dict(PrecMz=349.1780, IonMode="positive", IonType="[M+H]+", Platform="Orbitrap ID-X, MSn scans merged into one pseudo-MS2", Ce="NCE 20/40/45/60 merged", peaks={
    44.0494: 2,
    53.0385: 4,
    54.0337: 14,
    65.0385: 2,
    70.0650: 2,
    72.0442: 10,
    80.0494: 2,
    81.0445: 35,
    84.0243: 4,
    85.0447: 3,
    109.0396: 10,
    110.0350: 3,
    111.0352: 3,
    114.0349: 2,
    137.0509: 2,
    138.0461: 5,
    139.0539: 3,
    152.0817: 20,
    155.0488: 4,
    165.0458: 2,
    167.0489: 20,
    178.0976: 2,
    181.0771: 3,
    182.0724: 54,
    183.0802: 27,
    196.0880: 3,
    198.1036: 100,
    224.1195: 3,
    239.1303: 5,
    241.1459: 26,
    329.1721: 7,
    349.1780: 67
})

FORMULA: C16H21FN6O2
SMILES: CC(C)c1nc(N2CCN(C(=O)Cn3cccn3)CC2)[nH]c(=O)c1F
